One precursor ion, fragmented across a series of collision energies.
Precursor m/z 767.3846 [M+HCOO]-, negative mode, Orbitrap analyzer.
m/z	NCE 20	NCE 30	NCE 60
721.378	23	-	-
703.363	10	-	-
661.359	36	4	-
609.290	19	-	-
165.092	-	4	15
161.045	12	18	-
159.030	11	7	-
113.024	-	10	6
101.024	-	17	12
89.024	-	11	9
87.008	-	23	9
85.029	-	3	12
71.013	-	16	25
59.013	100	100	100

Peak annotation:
721.378 C38H57O13-, 661.359 C36H53O11-, 165.092 C10H13O2-, 161.045 C6H9O5-, 159.030 C6H7O5-, 113.024 C5H5O3-, 101.024 C4H5O3-, 89.024 C3H5O3-
Top-ranked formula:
C38H58O13
SMILES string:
CC(=O)OC(C)(C)CCC(=O)C(C)(O)C1C(O)CC2(C)C3CC=C4C(CC(OC5OC(CO)C(O)C(O)C5O)C(=O)C4(C)C)C3(C)C(=O)CC12C
Library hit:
Arvenin II
